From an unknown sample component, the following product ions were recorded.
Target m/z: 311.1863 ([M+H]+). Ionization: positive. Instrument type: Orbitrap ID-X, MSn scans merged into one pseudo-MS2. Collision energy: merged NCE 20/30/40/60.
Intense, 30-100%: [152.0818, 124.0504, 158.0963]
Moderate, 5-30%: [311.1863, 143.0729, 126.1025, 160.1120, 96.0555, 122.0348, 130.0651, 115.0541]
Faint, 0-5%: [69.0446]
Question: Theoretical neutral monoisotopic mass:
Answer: 310.1794
Question: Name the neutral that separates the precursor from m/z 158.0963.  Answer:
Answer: C7H11N3O
Question: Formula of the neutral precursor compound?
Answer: C18H22N4O
Question: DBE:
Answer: 10
Question: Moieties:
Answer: amide; benzene ring; indole; pyrazole
Question: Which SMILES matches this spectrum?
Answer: CCc1cc(NC(=O)C(C)c2cn(C)c3ccccc23)n(C)n1
